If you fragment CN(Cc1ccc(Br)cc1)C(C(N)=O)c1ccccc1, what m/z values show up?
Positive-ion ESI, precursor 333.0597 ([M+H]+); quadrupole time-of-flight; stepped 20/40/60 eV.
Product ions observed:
mass=333.0603, height=13 <C16H18BrN2O+>
mass=288.0389, height=11 <C15H15BrN+>
mass=168.9651, height=100 <C7H6Br+>
mass=163.0869, height=3 <C9H11N2O+>
mass=134.0603, height=3 <C8H8NO+>
mass=120.0812, height=2 <C8H10N+>
mass=106.0655, height=8 <C7H8N+>
mass=90.0469, height=13 <C7H6+>
mass=89.0393, height=7 <C7H5+>
